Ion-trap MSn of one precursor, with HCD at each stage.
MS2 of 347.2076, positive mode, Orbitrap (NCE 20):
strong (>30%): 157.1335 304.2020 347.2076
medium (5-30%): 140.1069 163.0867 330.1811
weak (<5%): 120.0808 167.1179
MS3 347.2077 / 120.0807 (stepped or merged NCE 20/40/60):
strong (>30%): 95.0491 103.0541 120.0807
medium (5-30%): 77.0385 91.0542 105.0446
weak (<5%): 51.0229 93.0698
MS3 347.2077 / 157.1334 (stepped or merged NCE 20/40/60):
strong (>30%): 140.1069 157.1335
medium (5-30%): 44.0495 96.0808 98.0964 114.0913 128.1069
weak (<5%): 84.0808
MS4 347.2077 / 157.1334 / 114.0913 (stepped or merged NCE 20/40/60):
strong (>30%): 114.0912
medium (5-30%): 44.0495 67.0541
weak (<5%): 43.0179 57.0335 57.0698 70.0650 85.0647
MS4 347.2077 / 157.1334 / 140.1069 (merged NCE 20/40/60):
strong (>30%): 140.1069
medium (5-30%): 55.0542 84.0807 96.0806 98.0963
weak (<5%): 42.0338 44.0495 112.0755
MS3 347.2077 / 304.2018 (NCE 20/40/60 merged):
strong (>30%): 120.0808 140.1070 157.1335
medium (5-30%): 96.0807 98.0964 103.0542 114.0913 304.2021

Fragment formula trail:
C18H27N4O3+, minus C10H17N3O3 gives C8H10N+
C18H27N4O3+, minus C10H10N2O2 gives C8H17N2O+, minus C2H5N gives C6H12NO+
C18H27N4O3+, minus C10H10N2O2 gives C8H17N2O+, minus H3N gives C8H14NO+
C18H27N4O3+, minus CHNO gives C17H26N3O2+
Adduct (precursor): [M+H]+. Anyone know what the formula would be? C18H26N4O3. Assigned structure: NC(=O)NC(Cc1ccccc1)C(=O)NCC1CN2CCCC2CO1.
